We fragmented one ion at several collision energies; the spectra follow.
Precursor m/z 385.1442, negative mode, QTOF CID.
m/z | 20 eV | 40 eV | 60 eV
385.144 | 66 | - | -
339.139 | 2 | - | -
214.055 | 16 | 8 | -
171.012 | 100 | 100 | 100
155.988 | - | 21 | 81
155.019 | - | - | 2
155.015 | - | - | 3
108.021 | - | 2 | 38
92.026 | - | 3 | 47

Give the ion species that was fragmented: [M+HCOO]-
What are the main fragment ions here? 214.055 C9H12NO3S-; 171.012 C7H7O3S-; 155.988 C6H4O3S-; 92.026 C6H4O-
What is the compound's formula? C16H24N2O4S
Enter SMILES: CS(=O)(=O)c1ccc(OCCNC(=O)NC2CCCCC2)cc1
